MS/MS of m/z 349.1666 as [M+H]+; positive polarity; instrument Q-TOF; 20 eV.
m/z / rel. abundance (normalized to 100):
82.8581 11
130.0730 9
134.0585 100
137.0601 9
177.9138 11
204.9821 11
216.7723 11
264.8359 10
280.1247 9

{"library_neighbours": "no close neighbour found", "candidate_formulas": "C20H20N4O2 (+2.0 ppm), C9H23ClF2N8O2 (-2.1 ppm), C11H27Cl2FN6O (-4.1 ppm); 63 CHNOPSFCl formulas within 10 ppm", "formula": "C20H20N4O2", "fragments": "134.0585 C8H8NO+", "smiles": "CCNC(=O)c1cc(NC(=O)C(C)c2cccnc2)nc2ccccc12"}
